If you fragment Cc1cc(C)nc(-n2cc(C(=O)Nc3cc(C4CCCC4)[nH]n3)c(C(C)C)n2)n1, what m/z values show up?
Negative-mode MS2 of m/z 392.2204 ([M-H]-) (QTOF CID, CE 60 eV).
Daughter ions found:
BIG PEAKS, > 30 %: 176.083 [C9H10N3O-], 122.072 [C6H8N3-]
MID-SIZE PEAKS, 5–30 %: 146.073 [C8H8N3-], 175.099 [C9H11N4-], 256.157 [C14H18N5-], 150.104 [C8H12N3-], 147.044, 134.037 [C6H4N3O-]
Ion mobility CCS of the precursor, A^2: 216.3
